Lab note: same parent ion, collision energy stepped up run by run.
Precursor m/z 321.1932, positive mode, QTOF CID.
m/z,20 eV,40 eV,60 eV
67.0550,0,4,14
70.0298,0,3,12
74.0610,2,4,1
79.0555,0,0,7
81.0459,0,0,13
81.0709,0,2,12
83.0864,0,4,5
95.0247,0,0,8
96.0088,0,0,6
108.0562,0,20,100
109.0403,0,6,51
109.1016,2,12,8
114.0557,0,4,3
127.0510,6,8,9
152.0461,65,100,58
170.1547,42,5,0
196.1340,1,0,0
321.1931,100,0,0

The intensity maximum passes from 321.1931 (C16H25N4O3+) at low energy to 108.0562 (C5H6N3+) at high energy.
adduct	[M+H]+
fragments	170.1547 C10H20NO+; 152.0461 C6H6N3O2+; 109.1016 C8H13+; 109.0403 C5H5N2O+; 108.0562 C5H6N3+; 81.0709 C6H9+; 81.0459 C4H5N2+; 70.0298 C3H4NO+
formula	C16H24N4O3
smiles	COc1nccc(NC(=O)N2CCOC(C3CCCCC3)C2)n1
